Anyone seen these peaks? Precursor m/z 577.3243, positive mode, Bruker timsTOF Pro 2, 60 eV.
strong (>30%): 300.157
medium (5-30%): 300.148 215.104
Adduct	[2M+Na]+
Formula	C16H23NO3
Fragments	300.157 C16H23NNaO3+, 215.104 C12H16NaO2+
Smiles	CCC(C)NC(=O)c1ccccc1OCC1CCCO1
Name	N-(butan-2-yl)-2-[(oxolan-2-yl)methoxy]benzamide
